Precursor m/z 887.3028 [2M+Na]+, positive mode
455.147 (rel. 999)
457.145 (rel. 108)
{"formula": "C21H25ClN4O4", "instrument": "Bruker timsTOF Pro 2", "collision_energy": "20 eV", "ccs": "281.7"}
